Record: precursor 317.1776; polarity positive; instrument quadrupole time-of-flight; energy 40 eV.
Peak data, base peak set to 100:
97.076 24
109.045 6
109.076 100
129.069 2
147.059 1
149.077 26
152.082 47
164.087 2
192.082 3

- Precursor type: [M+H]+
- Formula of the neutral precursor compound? C17H21FN4O
- Identify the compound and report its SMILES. Cc1c(CNC(=O)N2CCCC2c2ccc(F)cc2)cnn1C
